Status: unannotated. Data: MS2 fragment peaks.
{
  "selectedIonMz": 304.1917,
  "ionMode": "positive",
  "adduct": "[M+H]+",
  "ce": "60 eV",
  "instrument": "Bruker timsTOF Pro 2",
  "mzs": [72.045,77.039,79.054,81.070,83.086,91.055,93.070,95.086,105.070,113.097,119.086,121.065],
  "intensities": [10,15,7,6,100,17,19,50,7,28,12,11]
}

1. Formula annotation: C18H25NO3
2. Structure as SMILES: Cc1ccc2c(c1)CN(C(=O)C1OCCC1C(C)C)CCO2
3. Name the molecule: 7-methyl-4-[(2R,3R)-3-(propan-2-yl)oxolane-2-carbonyl]-2,3,4,5-tetrahydro-1,4-benzoxazepine
